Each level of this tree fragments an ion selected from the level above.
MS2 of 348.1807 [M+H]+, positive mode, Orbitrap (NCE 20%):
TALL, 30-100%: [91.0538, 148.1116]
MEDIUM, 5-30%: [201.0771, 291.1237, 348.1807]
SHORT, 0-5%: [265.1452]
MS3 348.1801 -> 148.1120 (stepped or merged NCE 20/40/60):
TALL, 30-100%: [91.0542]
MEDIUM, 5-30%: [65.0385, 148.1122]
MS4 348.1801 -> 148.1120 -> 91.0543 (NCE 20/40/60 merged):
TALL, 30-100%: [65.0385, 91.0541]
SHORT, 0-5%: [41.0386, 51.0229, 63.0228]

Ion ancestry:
C20H22N5O+ -(C10H8N4O)-> C10H14N+ -(C3H7N)-> C7H7+
Q: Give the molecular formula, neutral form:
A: C20H21N5O
Q: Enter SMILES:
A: n1(-c2cc(CNC(=O)N(Cc3ccccc3)C3CC3)ccn2)cccn1
